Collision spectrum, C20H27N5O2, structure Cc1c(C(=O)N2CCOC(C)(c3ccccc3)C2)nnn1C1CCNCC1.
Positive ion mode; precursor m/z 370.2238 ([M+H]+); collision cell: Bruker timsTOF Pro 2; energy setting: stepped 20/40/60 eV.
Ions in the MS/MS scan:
370.2246=100.0 C20H28N5O2+, 342.2187=11.9, 287.1529=35.3, 259.1448=11.1, 167.1191=12.5, 165.1032=17.0, 160.0766=12.4 C10H10NO+, 142.0661=7.8 C10H8N+, 136.0766=22.1, 84.0815=21.3 C5H10N+, 82.0659=26.6 C5H8N+
